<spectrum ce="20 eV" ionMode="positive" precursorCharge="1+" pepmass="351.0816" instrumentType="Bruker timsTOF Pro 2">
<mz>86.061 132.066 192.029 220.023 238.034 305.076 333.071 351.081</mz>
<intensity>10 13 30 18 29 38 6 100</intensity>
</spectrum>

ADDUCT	[M+H]+
FORMULA	C16H15FN2O4S
PRECURSOR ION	C16H16FN2O4S+
FRAGMENTS	305.076 C15H14FN2O2S+, 220.023 C11H7FNOS+, 132.066 C5H10NO3+
RDBE	10
SMILES	O=C(O)C1COCCN1C(=O)Cc1csc(-c2cccc(F)c2)n1
